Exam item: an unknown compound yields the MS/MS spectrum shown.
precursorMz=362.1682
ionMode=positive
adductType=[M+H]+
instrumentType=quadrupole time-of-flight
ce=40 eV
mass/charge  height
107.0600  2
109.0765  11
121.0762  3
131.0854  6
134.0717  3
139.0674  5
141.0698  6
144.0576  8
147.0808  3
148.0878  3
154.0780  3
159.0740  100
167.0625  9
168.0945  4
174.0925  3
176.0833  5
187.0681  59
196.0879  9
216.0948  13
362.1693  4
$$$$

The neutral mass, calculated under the [M+H]+ assumption, is 362.1682 - 1.0073 = 361.1609 Da.
Of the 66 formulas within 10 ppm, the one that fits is C19H21F2N3O2 (+2.0 ppm, RDBE 10).
Can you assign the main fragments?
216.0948 C9H12F2N3O+, loss of C10H10O
196.0879 C9H11FN3O+, loss of C10H11FO
187.0681 C8H9F2N2O+, loss of C11H13NO
159.0740 C7H9F2N2+, loss of C12H13NO2
141.0698 C11H9+, loss of C8H13F2N3O2
131.0854 C10H11+, loss of C9H11F2N3O2
109.0765 C6H9N2+, loss of C13H13F2NO2
Observed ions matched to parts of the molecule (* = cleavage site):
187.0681 *C(=O)Cc1c(C)nn(C(F)F)c1C
159.0740 *Cc1c(C)nn(C(F)F)c1C
109.0765 *Cc1c(C)nn(*)c1C
The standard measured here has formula C19H21F2N3O2 and structure Cc1nn(C(F)F)c(C)c1CC(=O)N1CC=C(c2ccc(O)cc2)CC1.
